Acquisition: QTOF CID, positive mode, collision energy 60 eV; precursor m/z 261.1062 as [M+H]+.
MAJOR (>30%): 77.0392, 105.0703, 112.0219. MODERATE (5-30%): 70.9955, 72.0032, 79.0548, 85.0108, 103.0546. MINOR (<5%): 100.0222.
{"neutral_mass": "260.0983", "precursor_ion": "C14H17N2OS+", "fragments": "112.0219 C5H6NS+, 105.0703 C8H9+, 103.0546 C8H7+, 79.0548 C6H7+, 77.0392 C6H5+", "diagnostic_ions": "77.0392 = phenyl", "formula": "C14H16N2OS", "rdbe": "8", "groups": "amide; benzene ring; thiazole", "smiles": "N(Cc1nc(C)cs1)C(=O)Cc1ccc(C)cc1"}
